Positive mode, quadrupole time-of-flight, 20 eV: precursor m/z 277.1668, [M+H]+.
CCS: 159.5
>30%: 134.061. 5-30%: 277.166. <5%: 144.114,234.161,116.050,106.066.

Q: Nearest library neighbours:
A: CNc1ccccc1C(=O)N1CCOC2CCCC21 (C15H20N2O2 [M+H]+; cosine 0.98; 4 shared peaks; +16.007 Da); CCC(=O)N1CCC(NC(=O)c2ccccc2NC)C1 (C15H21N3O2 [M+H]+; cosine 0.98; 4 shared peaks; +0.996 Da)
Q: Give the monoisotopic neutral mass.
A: 276.1586
Q: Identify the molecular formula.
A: C14H20N4O2
Q: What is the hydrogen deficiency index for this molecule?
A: 7
Q: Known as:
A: {1-[2-(methylamino)benzoyl]piperidin-4-yl}urea
Q: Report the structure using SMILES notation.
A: CNc1ccccc1C(=O)N1CCC(NC(N)=O)CC1
